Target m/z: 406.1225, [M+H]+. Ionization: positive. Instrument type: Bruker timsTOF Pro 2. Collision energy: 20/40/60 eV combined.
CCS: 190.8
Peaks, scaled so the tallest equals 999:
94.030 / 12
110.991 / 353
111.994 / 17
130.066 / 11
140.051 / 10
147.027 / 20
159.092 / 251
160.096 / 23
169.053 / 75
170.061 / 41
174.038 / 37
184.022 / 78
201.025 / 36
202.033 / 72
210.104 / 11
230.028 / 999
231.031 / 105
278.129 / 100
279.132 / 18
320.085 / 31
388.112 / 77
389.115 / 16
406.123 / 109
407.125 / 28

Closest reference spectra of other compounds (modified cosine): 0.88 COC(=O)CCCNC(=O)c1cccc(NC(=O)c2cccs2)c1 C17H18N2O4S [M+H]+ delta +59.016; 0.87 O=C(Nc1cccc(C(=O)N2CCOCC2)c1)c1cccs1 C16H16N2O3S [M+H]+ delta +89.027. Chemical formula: C22H19N3O3S. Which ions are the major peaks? 230.028 C12H8NO2S+, 159.092 C10H11N2+, 110.991 C5H3OS+. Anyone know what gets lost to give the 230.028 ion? C10H12N2O. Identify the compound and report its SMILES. O=C(Nc1ccccc1N1CCCC1=O)c1cccc(NC(=O)c2cccs2)c1.
